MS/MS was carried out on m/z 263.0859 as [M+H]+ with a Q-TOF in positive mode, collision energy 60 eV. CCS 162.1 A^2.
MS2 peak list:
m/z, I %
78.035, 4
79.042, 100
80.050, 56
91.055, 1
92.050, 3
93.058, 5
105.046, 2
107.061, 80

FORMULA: C13H14N2O2S
FRAGMENTS: 107.061 C6H7N2+, 80.050 C5H6N+, 79.042 C5H5N+
SMILES: Cc1ccccc1S(=O)(=O)NCc1cccnc1
